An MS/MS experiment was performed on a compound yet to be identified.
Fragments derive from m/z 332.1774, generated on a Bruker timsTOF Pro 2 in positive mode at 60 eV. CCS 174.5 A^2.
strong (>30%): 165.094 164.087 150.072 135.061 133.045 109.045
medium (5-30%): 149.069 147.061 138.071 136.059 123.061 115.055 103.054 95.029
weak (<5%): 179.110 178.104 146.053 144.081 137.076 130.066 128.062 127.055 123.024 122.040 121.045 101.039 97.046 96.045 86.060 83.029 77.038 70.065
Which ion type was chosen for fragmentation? [M+H]+. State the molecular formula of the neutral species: C18H22FN3O2. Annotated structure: Cc1noc(C)c1NC(=O)NC1(C(C)(C)c2ccc(F)cc2)CC1.
